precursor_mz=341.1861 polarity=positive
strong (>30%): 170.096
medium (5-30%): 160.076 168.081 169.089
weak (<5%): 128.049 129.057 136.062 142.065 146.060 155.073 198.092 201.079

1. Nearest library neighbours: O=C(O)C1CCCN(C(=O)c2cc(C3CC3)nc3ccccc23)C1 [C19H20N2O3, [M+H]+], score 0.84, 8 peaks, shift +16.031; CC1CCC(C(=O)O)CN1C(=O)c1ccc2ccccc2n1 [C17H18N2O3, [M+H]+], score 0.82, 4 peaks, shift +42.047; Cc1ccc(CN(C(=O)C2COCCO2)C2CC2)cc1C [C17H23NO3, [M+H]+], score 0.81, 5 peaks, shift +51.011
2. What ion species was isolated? [M+H]+
3. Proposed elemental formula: C20H24N2O3
4. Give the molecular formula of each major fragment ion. 170.096 C12H12N+; 169.089 C12H11N+; 168.081 C12H10N+; 155.073 C11H9N+; 142.065 C10H8N+
5. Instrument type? Orbitrap ID-X
6. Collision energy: NCE 60%
